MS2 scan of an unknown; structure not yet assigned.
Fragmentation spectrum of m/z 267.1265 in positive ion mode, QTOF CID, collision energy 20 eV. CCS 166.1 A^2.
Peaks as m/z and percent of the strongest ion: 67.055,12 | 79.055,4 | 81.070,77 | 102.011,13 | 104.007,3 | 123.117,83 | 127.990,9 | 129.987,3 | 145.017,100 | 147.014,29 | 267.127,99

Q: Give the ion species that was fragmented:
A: [M+H]+
Q: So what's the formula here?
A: C14H19ClN2O
Q: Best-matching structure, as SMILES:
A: CC(NC(=O)c1cc(Cl)c[nH]1)C1CC2CCC1C2
Q: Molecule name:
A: N-(1-{bicyclo[2.2.1]heptan-2-yl}ethyl)-4-chloro-1H-pyrrole-2-carboxamide
